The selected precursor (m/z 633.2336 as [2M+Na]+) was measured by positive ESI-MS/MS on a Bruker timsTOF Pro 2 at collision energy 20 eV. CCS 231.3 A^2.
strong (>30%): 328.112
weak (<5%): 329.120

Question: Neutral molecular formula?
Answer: C17H17F2NO2
